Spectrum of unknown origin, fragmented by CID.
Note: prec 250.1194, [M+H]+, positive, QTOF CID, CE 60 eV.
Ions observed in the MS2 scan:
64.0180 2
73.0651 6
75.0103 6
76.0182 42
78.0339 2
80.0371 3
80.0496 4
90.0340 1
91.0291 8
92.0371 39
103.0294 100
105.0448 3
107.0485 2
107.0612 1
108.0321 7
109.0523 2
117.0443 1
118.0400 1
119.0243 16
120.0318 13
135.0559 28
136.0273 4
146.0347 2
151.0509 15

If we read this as [M+H]+, the neutral should be 250.1194 - 1.0073 = 249.1121 Da.
9 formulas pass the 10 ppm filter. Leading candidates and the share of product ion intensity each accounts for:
C12H15N3O3 +3.1 ppm, 95%
C10H17F2N3S +4.0 ppm, 17%
C7H16ClN7O +6.6 ppm, 10%
C10H12FN7 -6.8 ppm, 69%
The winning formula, C12H15N3O3, shows a +3.1 ppm deviation and RDBE 7.
Explained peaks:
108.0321 C5H4N2O+, loss of C7H12NO2
92.0371 C5H4N2+, loss of C7H12NO3
91.0291 C5H3N2+, loss of C7H13NO3
76.0182 C5H2N+, loss of C7H14N2O3
75.0103 C5HN+, loss of C7H15N2O3
Each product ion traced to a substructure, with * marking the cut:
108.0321 *c1noc(C(*)(C)C)n1
76.0182 *c1ccnc(*)c1
75.0103 *c1ccnc(*)c1
So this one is 2-methoxy-4-[5-(2-methoxypropan-2-yl)-1,2,4-oxadiazol-3-yl]pyridine, C12H15N3O3, with SMILES c1cc(-c2noc(C(C)(C)OC)n2)cc(OC)n1.
